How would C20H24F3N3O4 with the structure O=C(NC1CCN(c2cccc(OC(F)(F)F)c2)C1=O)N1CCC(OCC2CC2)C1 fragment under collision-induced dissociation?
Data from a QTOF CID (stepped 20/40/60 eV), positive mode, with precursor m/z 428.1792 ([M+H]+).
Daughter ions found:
Minor: 158.0606 [C10H8NO+],188.0324 [C8H5F3NO+],216.0638 [C10H9F3NO+] | Moderate: 88.0757 [C4H10NO+],96.0810 [C6H10N+],100.0758 [C5H10NO+],114.0554 [C5H8NO2+],124.1125 [C8H14N+],190.0479 [C8H7F3NO+],244.0579 [C11H9F3NO2+],259.0691 [C11H10F3N2O2+],287.0639 [C12H10F3N2O3+] | Major: 70.0652 [C4H8N+],142.1232 [C8H16NO+],374.1323 [C16H19F3N3O4+],428.1798 [C20H25F3N3O4+]
Ion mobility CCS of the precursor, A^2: 208.2
